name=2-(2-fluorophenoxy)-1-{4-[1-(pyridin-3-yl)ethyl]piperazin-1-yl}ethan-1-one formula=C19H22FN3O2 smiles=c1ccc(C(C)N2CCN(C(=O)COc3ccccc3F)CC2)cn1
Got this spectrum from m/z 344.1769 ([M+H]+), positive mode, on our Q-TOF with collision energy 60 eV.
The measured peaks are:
68.0497 4 C4H6N+
77.0388 19 C6H5+
78.0340 26 C5H4N+
79.0545 10 C6H7+
80.0495 11 C5H6N+
93.0576 14 C6H7N+
95.0292 3 C6H4F+
97.0446 4 C6H6F+
106.0654 100 C7H8N+
108.0810 20 C7H10N+
125.0399 4 C7H6FO+
224.1189 5
